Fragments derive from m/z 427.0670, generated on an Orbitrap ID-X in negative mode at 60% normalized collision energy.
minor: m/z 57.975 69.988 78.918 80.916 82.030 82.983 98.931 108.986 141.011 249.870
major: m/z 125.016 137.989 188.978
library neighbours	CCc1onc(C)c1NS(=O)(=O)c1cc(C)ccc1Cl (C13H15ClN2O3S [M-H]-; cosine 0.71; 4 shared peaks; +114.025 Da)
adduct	[M-H]-
candidate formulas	C17H21ClN4O3S2 (-0.2 ppm), C17H27Cl2O4PS (-0.5 ppm), C15H17N4O9P (+2.2 ppm), C19H22Cl2F4S (-3.0 ppm), C15H12ClF3N8O2 (+4.4 ppm); 162 CHNOPSFCl formulas within 5 ppm
formula	C17H21ClN4O3S2
precursor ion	C17H20ClN4O3S2-
smiles	N(c1nc(CC(=O)N2CCN(C)CC2)cs1)S(=O)(=O)c1cccc(Cl)c1C
